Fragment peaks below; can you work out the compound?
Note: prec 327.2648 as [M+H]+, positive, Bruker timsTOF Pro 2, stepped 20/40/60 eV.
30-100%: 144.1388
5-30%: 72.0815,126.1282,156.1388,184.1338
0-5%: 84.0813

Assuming [M+H]+, subtracting the adduct gives 327.2648 - 1.0073 = 326.2575 Da for the neutral.
10 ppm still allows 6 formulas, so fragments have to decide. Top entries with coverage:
C18H34N2O3 +1.8 ppm, 95%
C16H31FN6 -5.8 ppm, 7%
C11H31FN8O2 +6.5 ppm, 77%
C16H33F3N2O +9.3 ppm, 77%
C13H32F2N6O -9.3 ppm, 77%
Top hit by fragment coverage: C18H34N2O3 [+1.8 ppm, RDBE 3]
Main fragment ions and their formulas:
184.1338 C10H18NO2+, loss of C8H17NO
156.1388 C9H18NO+, loss of C9H17NO2
144.1388 C8H18NO+, loss of C10H17NO2
126.1282 C8H16N+, loss of C10H19NO3
72.0815 C4H10N+, loss of C14H25NO3; valine immonium
Correct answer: CCC1(CO)CCN(C(=O)C(NC(=O)CC(C)C)C(C)C)CC1 with formula C18H34N2O3
